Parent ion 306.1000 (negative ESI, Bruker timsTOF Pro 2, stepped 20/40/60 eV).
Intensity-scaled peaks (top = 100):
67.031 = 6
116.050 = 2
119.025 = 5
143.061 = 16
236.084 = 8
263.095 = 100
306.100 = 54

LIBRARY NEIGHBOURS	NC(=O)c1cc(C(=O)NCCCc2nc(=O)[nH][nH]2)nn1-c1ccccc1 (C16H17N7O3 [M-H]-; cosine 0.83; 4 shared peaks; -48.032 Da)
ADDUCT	[M-H]-
FORMULA	C16H13N5O2
FRAGMENTS	263.095 C15H11N4O-, 143.061 C9H7N2-, 67.031 C3H3N2-
GROUPS	amide; benzene ring; pyridine; pyrazole
SMILES	c1ccc(C(N)=O)nc1NC(=O)c1cccc(-n2cccn2)c1
